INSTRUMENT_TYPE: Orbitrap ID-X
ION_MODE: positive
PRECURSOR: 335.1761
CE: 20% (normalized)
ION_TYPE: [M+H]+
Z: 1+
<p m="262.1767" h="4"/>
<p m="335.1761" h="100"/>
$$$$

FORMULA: C14H22N8S
CLASS: Organoheterocyclic compounds > Triazines > Aminotriazines
GROUPS: thioether
NAME: 4-(AZEPAN-1-YL)-N,N-DIMETHYL-6-[3-(METHYLSULFANYL)-1H-1,2,4-TRIAZOL-1-YL]-1,3,5-TRIAZIN-2-AMINE
SMILES: CSc1ncn(-c2nc(N(C)C)nc(N3CCCCCC3)n2)n1
